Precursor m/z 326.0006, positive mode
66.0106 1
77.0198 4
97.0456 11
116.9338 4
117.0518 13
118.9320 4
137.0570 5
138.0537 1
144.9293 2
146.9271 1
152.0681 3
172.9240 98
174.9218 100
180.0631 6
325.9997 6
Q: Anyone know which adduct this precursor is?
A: [M+H]+
Q: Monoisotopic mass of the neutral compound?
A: 324.9925
Q: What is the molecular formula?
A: C11H11BrF3NO2
Q: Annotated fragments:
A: 180.0631 C7H9F3NO+, 172.9240 C5H2BrO2+, 137.0570 C6H8F3+, 117.0518 C6H7F2+, 116.9338 C3H2Br+
Q: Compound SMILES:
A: O=C(c1ccc(Br)o1)N1CCCC(C(F)(F)F)C1
Q: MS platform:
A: Bruker timsTOF Pro 2
Q: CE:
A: 40 eV
Q: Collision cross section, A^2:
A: 154.7
